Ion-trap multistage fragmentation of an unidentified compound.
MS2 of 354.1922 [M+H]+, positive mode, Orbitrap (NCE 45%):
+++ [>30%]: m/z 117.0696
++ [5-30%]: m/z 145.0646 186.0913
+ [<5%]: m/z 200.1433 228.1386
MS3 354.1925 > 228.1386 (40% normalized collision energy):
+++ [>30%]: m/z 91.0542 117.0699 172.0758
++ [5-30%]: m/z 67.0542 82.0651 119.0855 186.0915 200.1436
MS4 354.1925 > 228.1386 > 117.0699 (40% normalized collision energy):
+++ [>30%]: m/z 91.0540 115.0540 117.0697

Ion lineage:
C19H24N5O2+ -(C4H6N4O)-> C15H18NO+ -(C6H9NO)-> C9H9+
Which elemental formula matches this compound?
C19H23N5O2
Deduced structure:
c1ccc(C2(C(=O)N3CCC(n4cnc(C(N)=O)c4N)CC3)CC2)cc1
